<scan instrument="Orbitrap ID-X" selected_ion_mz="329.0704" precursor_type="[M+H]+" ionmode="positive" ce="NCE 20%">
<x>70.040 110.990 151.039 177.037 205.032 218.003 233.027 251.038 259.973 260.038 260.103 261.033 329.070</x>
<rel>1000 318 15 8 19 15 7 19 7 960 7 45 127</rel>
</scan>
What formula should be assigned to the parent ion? C15H13N4O3S+
What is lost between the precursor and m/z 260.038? C2H3N3
Empirical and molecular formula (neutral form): C15H12N4O3S
Identify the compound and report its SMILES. COc1cc(C=Nn2cnnc2)ccc1OC(=O)c1cccs1
